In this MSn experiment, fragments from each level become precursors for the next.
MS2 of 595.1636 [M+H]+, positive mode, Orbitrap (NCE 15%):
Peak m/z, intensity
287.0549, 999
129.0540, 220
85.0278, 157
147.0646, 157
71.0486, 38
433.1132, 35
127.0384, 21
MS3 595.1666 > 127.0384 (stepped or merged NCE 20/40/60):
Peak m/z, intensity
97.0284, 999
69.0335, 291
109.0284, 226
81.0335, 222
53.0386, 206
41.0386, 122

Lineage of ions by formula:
C27H31O15+ -(C21H24O12)-> C6H7O3+
FORMULA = C27H30O15
CLASS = Phenylpropanoids and polyketides / Flavonoids
NP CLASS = Shikimates and Phenylpropanoids / Flavonoids
NAME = Kaempferol-3-O-glucosyl(1-2)rhamnoside
SMILES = CC1OC(Oc2c(-c3ccc(O)cc3)oc3cc(O)cc(O)c3c2=O)C(OC2OC(CO)C(O)C(O)C2O)C(O)C1O
